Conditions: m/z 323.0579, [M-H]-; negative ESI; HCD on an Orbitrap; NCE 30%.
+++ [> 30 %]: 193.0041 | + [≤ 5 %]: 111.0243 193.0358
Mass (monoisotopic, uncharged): 324.0657
Formula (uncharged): C14H11F3N4S
PRECURSOR_FORMULA: C14H10F3N4S-
SMILES: Cc1cc(C(F)(F)F)nc(SCc2nc3ccccc3[nH]2)n1
